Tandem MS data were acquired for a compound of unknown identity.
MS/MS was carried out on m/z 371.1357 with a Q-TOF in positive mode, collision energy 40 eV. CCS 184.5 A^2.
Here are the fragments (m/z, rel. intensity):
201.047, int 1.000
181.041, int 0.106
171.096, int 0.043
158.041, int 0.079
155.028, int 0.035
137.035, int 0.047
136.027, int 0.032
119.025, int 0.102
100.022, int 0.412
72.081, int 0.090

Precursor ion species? [M+H]+. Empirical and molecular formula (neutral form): C16H20F2N4O2S. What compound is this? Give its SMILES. s1ccnc1CCN(C(=O)Nc1cccc(OCC(F)F)n1)C(C)C.
